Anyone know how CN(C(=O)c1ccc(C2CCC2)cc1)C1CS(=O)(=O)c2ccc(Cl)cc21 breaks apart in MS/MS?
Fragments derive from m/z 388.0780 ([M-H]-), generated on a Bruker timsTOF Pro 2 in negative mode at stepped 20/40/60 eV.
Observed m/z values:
131.086:119[C10H11-] 175.078:20 192.022:401[C10H7ClNO-] 278.075:704[C18H13ClN-] 288.142:26[C20H18NO-] 296.087:56 306.105:999[C20H17ClN-] 324.117:876[C20H19ClNO-] 388.079:374[C20H19ClNO3S-]
